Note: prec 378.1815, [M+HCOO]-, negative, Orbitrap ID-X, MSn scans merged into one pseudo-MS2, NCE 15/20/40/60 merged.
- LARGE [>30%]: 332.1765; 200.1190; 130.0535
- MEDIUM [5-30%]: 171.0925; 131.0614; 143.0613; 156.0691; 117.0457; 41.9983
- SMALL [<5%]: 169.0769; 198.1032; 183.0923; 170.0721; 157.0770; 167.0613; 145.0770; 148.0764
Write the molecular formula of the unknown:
C21H23N3O
Formula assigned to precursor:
C22H24N3O3-
Neutral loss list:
CH2O2 (formic acid from the adduct) to 332.1765
Which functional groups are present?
amide, benzene ring, piperidine, imidazole
Annotated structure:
Cc1ccc(C(=O)N2CCCC(c3nc4ccccc4[nH]3)C2)cc1C
